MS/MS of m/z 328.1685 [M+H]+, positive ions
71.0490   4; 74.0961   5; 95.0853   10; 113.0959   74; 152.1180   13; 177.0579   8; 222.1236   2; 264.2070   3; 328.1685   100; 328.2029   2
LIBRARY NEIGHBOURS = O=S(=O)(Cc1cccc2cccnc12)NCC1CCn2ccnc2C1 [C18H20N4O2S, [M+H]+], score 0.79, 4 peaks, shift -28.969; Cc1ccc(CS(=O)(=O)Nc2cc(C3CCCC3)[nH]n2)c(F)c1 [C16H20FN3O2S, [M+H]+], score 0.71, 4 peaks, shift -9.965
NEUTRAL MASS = 327.1617
CANDIDATE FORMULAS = C18H21F4N (+0.6 ppm), C15H25N3O3S (-1.3 ppm), C15H22F5NO (-2.8 ppm); 17 CHNOPSFCl formulas within 5 ppm
FORMULA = C15H25N3O3S
PRECURSOR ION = C15H26N3O3S+
FRAGMENTS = 177.0579 C7H13O3S+; 152.1180 C8H14N3+; 113.0959 C7H13O+; 95.0853 C7H11+; 71.0490 C4H7O+
SMILES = O=S(=O)(CCC1CCCOC1)N1CCCC(c2ccn[nH]2)C1
INSTRUMENT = Orbitrap ID-X
COLLISION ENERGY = NCE 20
